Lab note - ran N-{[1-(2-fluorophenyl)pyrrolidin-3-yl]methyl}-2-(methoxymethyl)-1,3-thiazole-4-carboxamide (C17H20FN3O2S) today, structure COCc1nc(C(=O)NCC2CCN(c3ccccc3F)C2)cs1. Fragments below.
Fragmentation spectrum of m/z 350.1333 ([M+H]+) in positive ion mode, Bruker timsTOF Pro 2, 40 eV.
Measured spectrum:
strong (>30%): 124.0560 126.0012 156.0116 176.0873
medium (5-30%): 122.0404 158.0274 164.0872 178.1030
CCS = 182.5
